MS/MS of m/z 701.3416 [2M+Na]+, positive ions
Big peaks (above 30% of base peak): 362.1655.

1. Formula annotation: C17H23F2N3O2
2. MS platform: Bruker timsTOF Pro 2
3. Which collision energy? 40 eV
4. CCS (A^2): 254.0
